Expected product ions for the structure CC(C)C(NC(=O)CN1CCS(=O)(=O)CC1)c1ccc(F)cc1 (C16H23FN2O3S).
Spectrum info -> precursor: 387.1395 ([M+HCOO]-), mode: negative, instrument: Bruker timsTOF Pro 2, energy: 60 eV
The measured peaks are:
strong (>30%): 78.986 180.070 223.124
medium (5-30%): 63.962 95.029 95.031 149.028 181.078
weak (<5%): 90.985 152.051 192.085 205.126 206.084 207.090 235.127 249.142
